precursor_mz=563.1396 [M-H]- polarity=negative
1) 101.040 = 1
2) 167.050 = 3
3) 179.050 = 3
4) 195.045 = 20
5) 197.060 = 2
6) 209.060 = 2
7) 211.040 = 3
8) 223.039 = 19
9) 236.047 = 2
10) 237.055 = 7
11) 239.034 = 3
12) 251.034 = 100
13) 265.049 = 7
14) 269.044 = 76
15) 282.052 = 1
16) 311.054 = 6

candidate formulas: C17H29F4N8O3PS2 (-1.6 ppm), C26H28O14 (-1.8 ppm), C18H32Cl2F5N4O4P (+1.8 ppm), C32H31ClFO2PS (+2.5 ppm); 378 CHNOPSFCl formulas within 5 ppm
formula: C26H28O14
fragments: 269.044 C15H9O5-, 265.049 C16H9O4-, 251.034 C15H7O4-, 223.039 C14H7O3-, 195.045 C13H7O2-
class: Anthracenes / Anthraquinones
np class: Polyketides / Polycyclic aromatic polyketides / Anthraquinones and anthrones
smiles: O=C1c2ccccc2C(=O)c2c1cc(OC1OC(COC3OCC(O)C(O)C3O)C(O)C(O)C1O)c(CO)c2O
name: Lucidin-3-O-primveroside
instrument: Orbitrap ID-X, MSn scans merged into one pseudo-MS2
collision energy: stepped or merged NCE 15/20/40/60
